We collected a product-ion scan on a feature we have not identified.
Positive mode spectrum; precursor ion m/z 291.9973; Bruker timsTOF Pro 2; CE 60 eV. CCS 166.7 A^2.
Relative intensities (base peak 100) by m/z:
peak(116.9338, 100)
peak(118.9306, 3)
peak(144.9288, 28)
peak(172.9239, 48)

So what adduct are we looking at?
[M+H-CH3OH]+
What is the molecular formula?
C14H14BrNO3
Write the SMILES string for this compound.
COC(CNC(=O)c1coc(Br)c1)c1ccccc1
